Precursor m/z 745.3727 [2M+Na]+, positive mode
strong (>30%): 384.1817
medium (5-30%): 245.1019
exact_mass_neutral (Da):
361.1914
Which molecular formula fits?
C18H24FN5O2
MS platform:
Bruker timsTOF Pro 2
CE:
20/40/60 eV combined
CCS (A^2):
265.8
